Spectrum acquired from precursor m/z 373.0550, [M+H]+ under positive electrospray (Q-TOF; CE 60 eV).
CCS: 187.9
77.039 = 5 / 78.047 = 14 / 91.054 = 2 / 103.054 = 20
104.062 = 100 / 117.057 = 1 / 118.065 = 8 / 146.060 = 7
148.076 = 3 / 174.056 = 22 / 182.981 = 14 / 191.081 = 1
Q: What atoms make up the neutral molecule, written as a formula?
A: C18H17BrN2O2
Q: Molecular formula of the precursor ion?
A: C18H18BrN2O2+
Q: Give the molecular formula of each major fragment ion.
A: 174.056 C10H8NO2+; 104.062 C8H8+; 103.054 C8H7+
Q: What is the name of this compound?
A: N-[(1R)-1-(4-bromophenyl)ethyl]-2-oxo-1,2,3,4-tetrahydroquinoline-6-carboxamide
Q: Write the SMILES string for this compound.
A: C(=O)(NC(C)c1ccc(Br)cc1)c1ccc2c(c1)CCC(=O)N2
